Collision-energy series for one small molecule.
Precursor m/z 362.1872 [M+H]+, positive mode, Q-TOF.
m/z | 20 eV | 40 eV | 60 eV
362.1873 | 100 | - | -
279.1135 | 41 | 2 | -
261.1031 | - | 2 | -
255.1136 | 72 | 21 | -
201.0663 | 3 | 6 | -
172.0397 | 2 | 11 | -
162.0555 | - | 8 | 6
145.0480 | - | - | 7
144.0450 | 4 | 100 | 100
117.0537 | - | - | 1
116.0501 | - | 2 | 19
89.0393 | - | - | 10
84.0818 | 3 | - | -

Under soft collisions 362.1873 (C22H24N3O2+) leads; under hard collisions 144.0450 (C9H6NO+) leads.
1. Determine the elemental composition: C22H23N3O2
2. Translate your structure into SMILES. Cc1ccccc1NC1CCN(C(=O)c2cc(=O)c3ccccc3[nH]2)CC1
